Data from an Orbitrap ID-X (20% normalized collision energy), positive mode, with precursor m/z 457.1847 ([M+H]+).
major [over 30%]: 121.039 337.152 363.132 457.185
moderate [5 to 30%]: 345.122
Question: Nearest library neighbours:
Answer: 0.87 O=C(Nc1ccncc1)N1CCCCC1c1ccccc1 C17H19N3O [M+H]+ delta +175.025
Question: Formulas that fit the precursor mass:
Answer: C24H23F3N4O2 (+0.2 ppm), C20H37ClO5S2 (+0.7 ppm), C25H27F2N2O2P (-0.9 ppm), C21H32F4O2S2 (-1.2 ppm), C18H33FN2O6S2 (+2.2 ppm); 118 CHNOPSFCl formulas within 5 ppm
Question: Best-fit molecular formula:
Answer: C24H23F3N4O2
Question: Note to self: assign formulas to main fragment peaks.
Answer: 363.132 C19H18F3N2O2+, 345.122 C19H16F3N2O+, 337.152 C18H20F3N2O+, 121.039 C6H5N2O+
Question: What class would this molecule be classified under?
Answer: Benzylpiperidines
Question: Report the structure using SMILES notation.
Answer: O=C(Nc1cccnc1)N1CCC(Cc2cccc(Oc3ccc(C(F)(F)F)cn3)c2)CC1
Question: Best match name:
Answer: 1-Piperidinecarboxamide, N-3-pyridinyl-4-[3-[5-(trifluoromethyl)-2-pyridinyl]oxy]phenyl]methyl]-
